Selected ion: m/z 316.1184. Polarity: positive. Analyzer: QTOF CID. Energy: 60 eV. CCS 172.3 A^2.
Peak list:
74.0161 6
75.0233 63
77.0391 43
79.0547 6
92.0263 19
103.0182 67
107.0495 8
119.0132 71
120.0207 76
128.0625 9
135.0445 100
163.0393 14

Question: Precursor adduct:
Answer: [M+H]+
Question: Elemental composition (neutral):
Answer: C17H17NO5
Question: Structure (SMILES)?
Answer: COC(=O)c1cccc(C(=O)N2CCOC(c3ccco3)C2)c1
